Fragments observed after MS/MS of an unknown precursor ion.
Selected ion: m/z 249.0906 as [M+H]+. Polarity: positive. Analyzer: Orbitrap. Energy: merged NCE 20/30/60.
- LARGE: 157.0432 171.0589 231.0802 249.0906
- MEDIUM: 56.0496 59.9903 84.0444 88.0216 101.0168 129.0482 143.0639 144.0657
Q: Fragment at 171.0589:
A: C7H11N2OS+
Q: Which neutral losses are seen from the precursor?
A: H2O (water) to 231.0802
Q: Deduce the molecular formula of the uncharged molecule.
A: C9H16N2O4S
Q: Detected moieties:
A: alcohol, thioether
Q: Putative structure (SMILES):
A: CCNC1=NC2C(OC(CO)C(O)C2O)S1
